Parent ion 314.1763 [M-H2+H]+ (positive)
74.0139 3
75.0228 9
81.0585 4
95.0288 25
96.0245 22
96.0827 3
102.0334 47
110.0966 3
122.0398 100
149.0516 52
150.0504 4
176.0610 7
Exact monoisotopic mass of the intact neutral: 315.1859. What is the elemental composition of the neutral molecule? C17H22FN5. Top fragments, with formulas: 122.0398 C7H5FN+; 102.0334 C7H4N+; 95.0288 C6H4F+. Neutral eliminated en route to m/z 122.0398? C10H16N4. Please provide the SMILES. CC12CNCC1(C)CN(Cc1ccc(-n3cncn3)c(F)c1)C2. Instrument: Bruker timsTOF Pro 2. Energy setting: 60 eV. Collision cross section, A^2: 177.2.
